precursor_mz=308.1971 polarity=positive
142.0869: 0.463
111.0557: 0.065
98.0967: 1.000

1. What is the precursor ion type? [M+H]+
2. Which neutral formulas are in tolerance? C16H25N3O3 (+0.8 ppm), C14H27F2N3S (+1.5 ppm), C9H25N9OS (-1.5 ppm), C13H26FN3O4 (-3.0 ppm), C11H26ClN7O (+3.5 ppm); 7 CHNOPSFCl formulas within 5 ppm
3. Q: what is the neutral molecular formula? C16H25N3O3
4. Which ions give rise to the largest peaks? 142.0869 C7H12NO2+; 111.0557 C5H7N2O+; 98.0967 C6H12N+
5. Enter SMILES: Cc1ccc(OCC2CCN(C(=O)OC(C)(C)C)CC2)nn1
6. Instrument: Orbitrap ID-X
7. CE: NCE 15%
